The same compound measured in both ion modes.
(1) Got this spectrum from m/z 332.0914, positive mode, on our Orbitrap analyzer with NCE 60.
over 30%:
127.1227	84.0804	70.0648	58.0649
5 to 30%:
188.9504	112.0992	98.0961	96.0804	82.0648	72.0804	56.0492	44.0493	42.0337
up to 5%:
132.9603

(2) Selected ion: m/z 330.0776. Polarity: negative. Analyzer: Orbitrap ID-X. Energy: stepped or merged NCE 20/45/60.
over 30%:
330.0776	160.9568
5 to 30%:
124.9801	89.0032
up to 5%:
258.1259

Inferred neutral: 331.0841 from 332.0914 as [M+H]+; 331.0849 from 330.0776 as [M-H]-
1. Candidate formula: C14H19Cl2N3O2
2. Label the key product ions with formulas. from the [M+H]+ precursor, 127.1227 C7H15N2+; 84.0804 C5H10N+; 82.0648 C5H8N+; 70.0648 C4H8N+; 58.0649 C3H8N+
3. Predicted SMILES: CN1CCN(C)C(CNC(=O)c2c(O)cc(Cl)cc2Cl)C1
